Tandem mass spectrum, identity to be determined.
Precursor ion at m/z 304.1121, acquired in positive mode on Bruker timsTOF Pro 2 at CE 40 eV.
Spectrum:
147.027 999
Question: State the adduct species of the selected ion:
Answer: [M+H]+
Question: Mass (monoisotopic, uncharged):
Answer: 303.1041
Question: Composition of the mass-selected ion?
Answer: C15H18N3O2S+
Question: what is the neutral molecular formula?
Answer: C15H17N3O2S
Question: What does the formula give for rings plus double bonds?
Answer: 9
Question: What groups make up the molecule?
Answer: amide, tertiary amine, benzene ring, pyrrolidine, thiophene
Question: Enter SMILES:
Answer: NC(=O)C1CN(Cc2csc3ccccc23)CC1C(N)=O
Question: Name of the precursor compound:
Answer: 1-[(1-benzothiophen-3-yl)methyl]pyrrolidine-3,4-dicarboxamide
